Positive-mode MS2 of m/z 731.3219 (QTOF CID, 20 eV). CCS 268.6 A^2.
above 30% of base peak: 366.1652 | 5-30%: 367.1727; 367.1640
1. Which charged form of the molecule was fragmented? [2M+H]+
2. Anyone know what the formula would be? C21H23N3OS
